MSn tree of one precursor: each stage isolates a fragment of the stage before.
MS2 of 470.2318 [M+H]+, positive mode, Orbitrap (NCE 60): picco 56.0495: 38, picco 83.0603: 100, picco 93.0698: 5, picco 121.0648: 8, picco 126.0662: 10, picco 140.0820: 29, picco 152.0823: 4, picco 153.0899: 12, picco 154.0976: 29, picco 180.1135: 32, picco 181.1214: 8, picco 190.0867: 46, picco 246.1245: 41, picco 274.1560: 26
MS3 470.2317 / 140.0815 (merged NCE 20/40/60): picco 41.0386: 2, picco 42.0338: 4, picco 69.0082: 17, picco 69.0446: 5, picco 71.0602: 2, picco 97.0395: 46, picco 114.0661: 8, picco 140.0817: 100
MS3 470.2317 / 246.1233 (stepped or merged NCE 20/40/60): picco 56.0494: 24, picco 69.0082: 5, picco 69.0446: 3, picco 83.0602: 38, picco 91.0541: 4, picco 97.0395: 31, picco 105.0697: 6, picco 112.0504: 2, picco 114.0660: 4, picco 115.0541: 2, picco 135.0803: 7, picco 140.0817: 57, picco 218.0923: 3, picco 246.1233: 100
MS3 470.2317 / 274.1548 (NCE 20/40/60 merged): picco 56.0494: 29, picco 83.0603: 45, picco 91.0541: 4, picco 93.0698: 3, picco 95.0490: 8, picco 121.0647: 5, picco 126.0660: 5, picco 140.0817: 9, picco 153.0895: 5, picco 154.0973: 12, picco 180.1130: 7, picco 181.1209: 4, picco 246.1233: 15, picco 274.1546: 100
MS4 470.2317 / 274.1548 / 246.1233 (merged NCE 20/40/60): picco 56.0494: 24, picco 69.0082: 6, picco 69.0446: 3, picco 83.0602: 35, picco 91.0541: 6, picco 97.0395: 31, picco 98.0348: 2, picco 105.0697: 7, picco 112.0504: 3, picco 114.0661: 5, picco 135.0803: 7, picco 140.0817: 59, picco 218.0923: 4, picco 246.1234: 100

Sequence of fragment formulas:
C25H33ClN5O2+, minus C19H23ClN2O gives C6H10N3O+
C25H33ClN5O2+, minus C12H17ClN2 gives C13H16N3O2+
C25H33ClN5O2+, minus C10H13ClN2 gives C15H20N3O2+, minus C2H4 gives C13H16N3O2+
So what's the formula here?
C25H32ClN5O2
Compound:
nefazodone
Structure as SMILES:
CCc1nn(CCCN2CCN(c3cccc(Cl)c3)CC2)c(=O)n1CCOc1ccccc1
